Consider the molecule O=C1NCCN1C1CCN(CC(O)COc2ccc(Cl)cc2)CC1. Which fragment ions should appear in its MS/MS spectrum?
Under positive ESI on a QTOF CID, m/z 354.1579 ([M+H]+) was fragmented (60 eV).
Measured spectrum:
77.040 <10> = C6H5+ / 82.066 <29> = C5H8N+ / 84.081 <14> = C5H10N+ / 91.056 <23> = C7H7+ / 96.082 <25> = C6H10N+ / 97.090 <19> = C6H11N+ / 98.097 <100> = C6H12N+ / 100.077 <46> = C5H10NO+ / 110.097 <12> = C7H12N+ / 111.000 <36> = C6H4Cl+ / 122.097 <13> = C8H12N+ / 124.113 <18> = C8H14N+ / 125.072 <86> = C6H9N2O+ / 139.032 <11> = C8H8Cl+ / 139.088 <59> = C7H11N2O+ / 141.010 <18> = C7H6ClO+
CCS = 186.5
